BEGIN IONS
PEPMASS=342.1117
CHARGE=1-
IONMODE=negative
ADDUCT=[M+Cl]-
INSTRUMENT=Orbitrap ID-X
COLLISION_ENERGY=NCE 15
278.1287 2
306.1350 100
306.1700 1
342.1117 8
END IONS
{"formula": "C17H17N5O", "fragments": "306.1350 C17H16N5O-", "neutral_losses": "ClH (hydrogen chloride) to 306.1350", "groups": "amide, benzene ring", "smiles": "CC(C)c1ccc(NC(=O)c2cccc(-n3cnnn3)c2)cc1"}
